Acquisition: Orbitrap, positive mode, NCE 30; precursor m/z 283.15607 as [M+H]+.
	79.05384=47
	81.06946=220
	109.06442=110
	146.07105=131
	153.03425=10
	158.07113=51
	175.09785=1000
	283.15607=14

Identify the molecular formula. C16H18N4O. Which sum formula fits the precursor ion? C16H19N4O+. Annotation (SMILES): C12(CCC1)CC2C(=O)NCc1nncn1-c1ccccc1.
